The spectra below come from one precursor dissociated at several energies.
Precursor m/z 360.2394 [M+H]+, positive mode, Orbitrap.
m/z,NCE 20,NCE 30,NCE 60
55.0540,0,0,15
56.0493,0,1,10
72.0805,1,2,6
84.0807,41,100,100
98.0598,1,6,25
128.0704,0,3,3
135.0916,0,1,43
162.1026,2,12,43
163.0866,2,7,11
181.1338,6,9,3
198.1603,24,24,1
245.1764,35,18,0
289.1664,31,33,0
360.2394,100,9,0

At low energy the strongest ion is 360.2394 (C19H30N5O2+), but at high energy 84.0807 (C5H10N+) outgrows it.
Question: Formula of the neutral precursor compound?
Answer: C19H29N5O2
Question: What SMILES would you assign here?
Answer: O=C(Cc1n[nH]c2c1CCCC2)NC1CCCN(C(=O)N2CCCC2)C1
